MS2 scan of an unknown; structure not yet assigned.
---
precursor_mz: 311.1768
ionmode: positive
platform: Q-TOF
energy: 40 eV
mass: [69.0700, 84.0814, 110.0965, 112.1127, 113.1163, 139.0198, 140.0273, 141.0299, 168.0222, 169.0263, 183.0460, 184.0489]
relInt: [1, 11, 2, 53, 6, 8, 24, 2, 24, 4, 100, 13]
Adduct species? [M+H]+
Which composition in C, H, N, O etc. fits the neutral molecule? C16H23FN2O3
SMILES: CCN1CCC(NC(=O)c2c(F)ccc(OC)c2OC)CC1
